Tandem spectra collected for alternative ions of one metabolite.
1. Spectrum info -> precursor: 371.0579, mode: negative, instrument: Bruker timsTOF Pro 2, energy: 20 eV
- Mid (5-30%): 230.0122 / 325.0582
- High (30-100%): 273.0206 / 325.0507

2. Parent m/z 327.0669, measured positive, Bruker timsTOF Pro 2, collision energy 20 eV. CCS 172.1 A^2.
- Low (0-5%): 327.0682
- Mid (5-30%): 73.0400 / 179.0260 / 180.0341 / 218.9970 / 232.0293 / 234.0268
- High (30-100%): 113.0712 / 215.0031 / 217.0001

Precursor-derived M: 326.0597 from 371.0579 as [M+HCOO]-, 326.0596 from 327.0669 as [M+H]+.
{"formula": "C15H16Cl2N2O2", "fragments": "from the [M+H]+ precursor, 232.0293 C10H12Cl2NO+, 215.0031 C10H9Cl2O+, 179.0260 C10H8ClO+, 113.0712 C5H9N2O+, 73.0400 C2H5N2O+", "smiles": "C#CCCNC(=O)NC1CCCOc2c1ccc(Cl)c2Cl"}
